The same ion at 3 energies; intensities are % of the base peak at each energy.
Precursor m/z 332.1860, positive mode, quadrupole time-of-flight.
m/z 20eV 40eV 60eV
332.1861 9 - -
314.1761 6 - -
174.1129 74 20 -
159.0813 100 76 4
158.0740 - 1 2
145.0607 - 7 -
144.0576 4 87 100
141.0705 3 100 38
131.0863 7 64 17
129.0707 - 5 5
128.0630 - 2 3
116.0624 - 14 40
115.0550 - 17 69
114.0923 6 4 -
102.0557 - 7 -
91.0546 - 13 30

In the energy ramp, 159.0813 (C11H11O+) starts as the base peak and 144.0576 (C10H8O+) ends as it.
1. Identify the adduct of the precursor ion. [M+H]+
2. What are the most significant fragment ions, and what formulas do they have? 174.1129 C8H16NO3+, 159.0813 C11H11O+, 144.0576 C10H8O+, 141.0705 C11H9+, 131.0863 C10H11+, 116.0624 C9H8+, 115.0550 C9H7+, 91.0546 C7H7+
3. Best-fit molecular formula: C19H25NO4
4. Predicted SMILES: Cc1ccccc1C1CC1C(=O)N(CCC(=O)O)C1CCOCC1
